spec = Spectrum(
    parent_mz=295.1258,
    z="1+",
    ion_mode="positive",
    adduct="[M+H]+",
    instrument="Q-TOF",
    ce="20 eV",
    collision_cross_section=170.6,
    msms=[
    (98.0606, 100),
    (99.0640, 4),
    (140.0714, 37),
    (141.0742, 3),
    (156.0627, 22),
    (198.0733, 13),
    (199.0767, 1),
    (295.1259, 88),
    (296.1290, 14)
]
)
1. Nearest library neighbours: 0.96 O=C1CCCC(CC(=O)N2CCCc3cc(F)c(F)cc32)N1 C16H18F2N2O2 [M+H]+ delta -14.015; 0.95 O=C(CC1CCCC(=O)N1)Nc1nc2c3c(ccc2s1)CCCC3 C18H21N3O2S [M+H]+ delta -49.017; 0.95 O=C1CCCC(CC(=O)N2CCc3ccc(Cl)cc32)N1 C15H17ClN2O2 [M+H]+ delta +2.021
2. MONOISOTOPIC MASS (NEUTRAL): 294.1180
3. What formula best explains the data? C15H16F2N2O2
4. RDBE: 8
5. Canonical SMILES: O=C1CCCC(CC(=O)N2CCc3c(F)cc(F)cc32)N1
